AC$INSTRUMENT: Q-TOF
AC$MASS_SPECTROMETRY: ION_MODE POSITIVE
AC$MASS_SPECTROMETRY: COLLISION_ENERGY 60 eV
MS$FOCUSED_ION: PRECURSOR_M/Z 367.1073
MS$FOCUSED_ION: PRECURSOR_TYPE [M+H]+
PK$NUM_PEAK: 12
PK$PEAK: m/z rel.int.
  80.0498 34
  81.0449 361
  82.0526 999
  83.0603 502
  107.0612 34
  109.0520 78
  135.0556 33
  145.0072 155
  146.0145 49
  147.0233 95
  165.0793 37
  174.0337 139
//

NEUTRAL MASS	366.0998
CANDIDATE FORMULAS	C15H18N4O5S (+0.6 ppm), C14H20ClFN2O6 (+1.7 ppm), C18H17F3N2OS (-3.7 ppm), C9H20F2N4O7S (-5.6 ppm), C24H12F2N2 (+8.7 ppm); 135 CHNOPSFCl formulas within 10 ppm
FORMULA	C15H18N4O5S
SMILES	Cn1cnc(S(=O)(=O)NCC(=O)Nc2ccc3c(c2)OCCCO3)c1
